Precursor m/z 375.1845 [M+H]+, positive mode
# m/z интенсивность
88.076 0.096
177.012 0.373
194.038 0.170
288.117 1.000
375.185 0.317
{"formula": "C19H26N4O2S", "fragments": "288.117 C15H18N3OS+; 194.038 C8H8N3OS+; 177.012 C8H5N2OS+", "smiles": "CC(NC(=O)c1ccc(-c2ccn[nH]2)s1)C1(N2CCOCC2)CCCC1", "instrument": "Orbitrap ID-X", "collision_energy": "NCE 20"}
